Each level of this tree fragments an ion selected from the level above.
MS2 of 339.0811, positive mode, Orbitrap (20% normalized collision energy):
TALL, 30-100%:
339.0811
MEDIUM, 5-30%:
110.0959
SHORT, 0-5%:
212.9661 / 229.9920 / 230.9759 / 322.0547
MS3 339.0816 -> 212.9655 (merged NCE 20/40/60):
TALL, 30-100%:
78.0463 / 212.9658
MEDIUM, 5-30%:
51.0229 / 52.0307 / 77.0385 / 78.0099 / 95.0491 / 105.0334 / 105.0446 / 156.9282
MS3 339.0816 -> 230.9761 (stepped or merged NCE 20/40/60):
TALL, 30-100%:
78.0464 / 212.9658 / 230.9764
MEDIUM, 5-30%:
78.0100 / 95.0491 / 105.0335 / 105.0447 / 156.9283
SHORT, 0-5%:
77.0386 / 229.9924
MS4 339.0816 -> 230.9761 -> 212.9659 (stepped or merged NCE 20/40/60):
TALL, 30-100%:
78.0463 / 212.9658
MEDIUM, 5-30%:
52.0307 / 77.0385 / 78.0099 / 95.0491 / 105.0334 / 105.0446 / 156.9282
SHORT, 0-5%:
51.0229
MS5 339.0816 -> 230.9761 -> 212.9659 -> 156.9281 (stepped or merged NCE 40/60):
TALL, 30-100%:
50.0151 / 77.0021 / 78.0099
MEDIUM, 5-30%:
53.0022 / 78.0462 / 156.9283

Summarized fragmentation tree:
C14H20BrN4O+ -(C7H14N2)-> C7H6BrN2O+
{"adduct": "[M+H]+", "formula": "C14H19BrN4O", "smiles": "O=C(NC12CCCC1NCC2)c1nn2c(c1Br)CCC2"}
